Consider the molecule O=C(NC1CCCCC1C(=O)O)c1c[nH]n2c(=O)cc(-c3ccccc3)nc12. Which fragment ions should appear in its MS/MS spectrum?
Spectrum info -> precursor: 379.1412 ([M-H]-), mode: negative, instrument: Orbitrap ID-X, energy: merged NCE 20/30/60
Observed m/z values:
ABUNDANT [>30%]: 210.0667; 379.1394. LESS ABUNDANT [5-30%]: 172.0765; 142.0871; 182.0607; 253.0723. LOW ABUNDANCE [<5%]: 65.0141; 235.0619.
